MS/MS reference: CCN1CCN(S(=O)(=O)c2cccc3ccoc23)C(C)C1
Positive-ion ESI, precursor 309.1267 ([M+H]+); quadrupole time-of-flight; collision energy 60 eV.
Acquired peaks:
[72.0811] 100
[84.0809] 4
[86.0965] 2
[89.0387] 14
[97.0764] 3
[112.0999] 3
[113.1078] 3
[117.0339] 10
CCS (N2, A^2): 168.7
